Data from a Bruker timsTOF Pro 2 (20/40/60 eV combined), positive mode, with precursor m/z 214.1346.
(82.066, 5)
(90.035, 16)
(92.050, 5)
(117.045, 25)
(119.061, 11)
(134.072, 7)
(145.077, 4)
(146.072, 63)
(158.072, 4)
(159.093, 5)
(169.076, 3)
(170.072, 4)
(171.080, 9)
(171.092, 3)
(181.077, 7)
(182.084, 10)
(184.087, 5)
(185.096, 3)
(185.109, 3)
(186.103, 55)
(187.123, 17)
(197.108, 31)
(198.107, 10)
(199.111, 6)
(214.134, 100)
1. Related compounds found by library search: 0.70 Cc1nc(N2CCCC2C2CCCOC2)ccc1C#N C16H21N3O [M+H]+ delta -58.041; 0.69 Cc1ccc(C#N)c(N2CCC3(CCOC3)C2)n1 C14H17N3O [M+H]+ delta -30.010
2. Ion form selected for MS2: [M+H-CH3OH]+
3. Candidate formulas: C11H20FN3O2 (-1.7 ppm), C14H19N3O (+3.0 ppm), C12H24NO2P (-3.8 ppm), C13H24ClNO (-4.5 ppm), C9H19F4N3 (+8.3 ppm); 6 CHNOPSFCl formulas within 10 ppm
4. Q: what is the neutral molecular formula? C14H19N3O
5. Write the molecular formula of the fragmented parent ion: C13H16N3+
6. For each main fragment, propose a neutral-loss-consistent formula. 197.108 C13H13N2+, 187.123 C12H15N2+, 186.103 C11H12N3+, 146.072 C8H8N3+, 117.045 C7H5N2+
7. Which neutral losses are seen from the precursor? H3N (ammonia) to 197.108, CHN (hydrogen cyanide) to 187.123, C2H4 (ethylene) to 186.103
8. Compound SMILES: COC1(C)CCCN(c2nc(C)ccc2C#N)C1
9. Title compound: 2-(3-methoxy-3-methylpiperidin-1-yl)-6-methylpyridine-3-carbonitrile
